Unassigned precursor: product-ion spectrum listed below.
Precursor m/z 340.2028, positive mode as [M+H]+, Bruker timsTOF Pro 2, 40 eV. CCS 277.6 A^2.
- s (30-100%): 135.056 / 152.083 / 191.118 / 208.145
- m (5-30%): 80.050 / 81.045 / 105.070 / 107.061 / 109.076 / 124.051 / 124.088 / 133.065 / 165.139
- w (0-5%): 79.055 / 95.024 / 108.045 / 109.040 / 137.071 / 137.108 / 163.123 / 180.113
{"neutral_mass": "339.1947", "precursor_ion": "C20H26N3O2+", "fragments": "208.145 C11H18N3O+, 191.118 C11H15N2O+, 152.083 C7H10N3O+, 135.056 C7H7N2O+, 133.065 C9H9O+, 109.076 C6H9N2+, 107.061 C6H7N2+, 105.070 C8H9+", "formula": "C20H25N3O2", "rdbe": "10", "groups": "amide; benzene ring; pyrazole", "smiles": "Cc1ccc2c(c1)C(NC(=O)c1cnn(CC(C)C)c1C1CC1)CO2", "name": "5-cyclopropyl-N-(5-methyl-2,3-dihydro-1-benzofuran-3-yl)-1-(2-methylpropyl)-1H-pyrazole-4-carboxamide"}
